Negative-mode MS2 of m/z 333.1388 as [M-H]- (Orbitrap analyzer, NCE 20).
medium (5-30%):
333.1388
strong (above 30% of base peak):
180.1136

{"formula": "C16H22N4O2S", "smiles": "CC(NC(=O)Nc1cc(C2CCCOC2)nn1C)c1cccs1"}
